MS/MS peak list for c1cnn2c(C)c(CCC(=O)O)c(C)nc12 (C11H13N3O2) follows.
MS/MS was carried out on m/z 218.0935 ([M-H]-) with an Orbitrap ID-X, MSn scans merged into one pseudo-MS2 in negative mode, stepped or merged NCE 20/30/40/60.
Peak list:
- 65.0143 : 8
- 82.0409 : 6
- 146.0720 : 21
- 158.0720 : 4
- 159.0798 : 4
- 174.1030 : 100
- 200.0824 : 20
- 218.0927 : 17
